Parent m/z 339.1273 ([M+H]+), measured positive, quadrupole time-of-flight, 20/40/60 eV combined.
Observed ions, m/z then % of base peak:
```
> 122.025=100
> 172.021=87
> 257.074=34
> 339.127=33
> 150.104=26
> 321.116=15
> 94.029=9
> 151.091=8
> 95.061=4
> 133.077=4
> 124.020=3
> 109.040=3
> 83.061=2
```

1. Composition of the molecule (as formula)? C15H16F2N4O3
2. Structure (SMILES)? C1COC(c2cnn(C)c2)C1NC(=O)c1ccc(OC(F)F)nc1
